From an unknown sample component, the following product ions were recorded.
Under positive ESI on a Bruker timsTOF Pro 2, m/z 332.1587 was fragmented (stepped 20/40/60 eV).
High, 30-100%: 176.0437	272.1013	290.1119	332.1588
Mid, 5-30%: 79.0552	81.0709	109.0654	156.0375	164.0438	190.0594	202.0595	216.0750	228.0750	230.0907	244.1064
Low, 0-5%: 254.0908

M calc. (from [M+H]+): 332.1587 - 1.0073 = 331.1514 Da
Formula: C15H20F3N3O2, +2.0 ppm, RDBE 6 (one of 43 candidates at 10 ppm).
Annotated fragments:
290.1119 C12H15F3N3O2+, loss of propene (C3H6)
272.1013 C12H13F3N3O+, loss of C3H8O
216.0750 C9H9F3N3+, loss of C6H12O2
202.0595 C8H7F3N3+, loss of C7H14O2
190.0594 C7H7F3N3+, loss of C8H14O2
176.0437 C6H5F3N3+, loss of C9H16O2
81.0709 C6H9+, loss of C9H12F3N3O2
Fragment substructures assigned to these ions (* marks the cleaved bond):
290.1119 *OC(=O)CC1CCCN(c2nccc(C(F)(F)F)n2)C1
272.1013 *C(=O)CC1CCCN(c2nccc(C(F)(F)F)n2)C1
216.0750 *CCCN(C*)c1nccc(C(F)(F)F)n1
Final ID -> CC(C)OC(=O)CC1CCCN(c2nccc(C(F)(F)F)n2)C1 | C15H20F3N3O2
